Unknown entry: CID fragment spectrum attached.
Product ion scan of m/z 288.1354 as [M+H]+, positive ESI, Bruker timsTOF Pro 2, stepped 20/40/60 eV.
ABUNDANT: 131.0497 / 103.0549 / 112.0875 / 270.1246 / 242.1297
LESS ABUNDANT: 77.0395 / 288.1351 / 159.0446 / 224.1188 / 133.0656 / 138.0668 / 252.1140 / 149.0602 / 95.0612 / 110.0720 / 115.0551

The [M+H]+ assignment implies a neutral mass of 288.1354 - 1.0073 = 287.1281 Da.
My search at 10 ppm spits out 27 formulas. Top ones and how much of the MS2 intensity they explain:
C15H17N3O3 +3.9 ppm, 98%
C9H18N7O2P +7.5 ppm, 96%
C8H14FN9O2 +9.3 ppm, 94%
Tied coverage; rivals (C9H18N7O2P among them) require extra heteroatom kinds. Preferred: C15H17N3O3, +3.9 ppm, RDBE 9.
Peak-by-peak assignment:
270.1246 C15H16N3O2+, loss of water (H2O)
242.1297 C14H16N3O+, loss of formic acid (or H2O + CO) (CH2O2)
159.0446 C10H7O2+, loss of C5H11N3O
131.0497 C9H7O+, loss of C6H11N3O2
112.0875 C5H10N3+, loss of C10H8O3
103.0549 C8H7+, loss of C7H11N3O3
77.0395 C6H5+, loss of C9H13N3O3; phenyl
Putative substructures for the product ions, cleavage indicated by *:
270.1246 *C(=O)c1ccccc1CCC(=O)Nc1cnn(CC)c1
242.1297 *c1ccccc1CCC(=O)Nc1cnn(CC)c1
159.0446 *C(=O)CCc1ccccc1C(*)=O
112.0875 *Nc1cnn(CC)c1
Identified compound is 2-{2-[(1-ethyl-1H-pyrazol-4-yl)carbamoyl]ethyl}benzoic acid; C15H17N3O3; CCn1cc(NC(=O)CCc2ccccc2C(=O)O)cn1
